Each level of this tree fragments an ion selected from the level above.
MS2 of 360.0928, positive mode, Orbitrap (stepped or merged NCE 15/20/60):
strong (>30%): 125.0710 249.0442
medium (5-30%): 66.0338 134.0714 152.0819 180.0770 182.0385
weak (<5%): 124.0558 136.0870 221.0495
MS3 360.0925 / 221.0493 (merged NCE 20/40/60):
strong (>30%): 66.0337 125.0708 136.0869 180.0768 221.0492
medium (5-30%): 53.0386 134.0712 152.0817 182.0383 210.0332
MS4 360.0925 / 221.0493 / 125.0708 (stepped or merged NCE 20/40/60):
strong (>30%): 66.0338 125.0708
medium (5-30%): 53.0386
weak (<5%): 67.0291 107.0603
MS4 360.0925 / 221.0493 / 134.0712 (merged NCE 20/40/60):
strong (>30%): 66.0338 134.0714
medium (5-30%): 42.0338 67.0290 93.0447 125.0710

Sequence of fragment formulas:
C16H15FN5O2S+, minus C7H6FNO gives C9H9N4OS+
Question: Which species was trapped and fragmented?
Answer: [M+H]+
Question: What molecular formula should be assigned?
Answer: C16H14FN5O2S
Question: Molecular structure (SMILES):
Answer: Cc1nc2nc(SCC(=O)Nc3ccc(F)cc3)[nH]c(=O)c2nc1C
